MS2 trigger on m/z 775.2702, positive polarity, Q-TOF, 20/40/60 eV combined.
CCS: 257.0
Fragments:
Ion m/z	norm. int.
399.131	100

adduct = [2M+Na]+
formula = C20H19F3N2O2
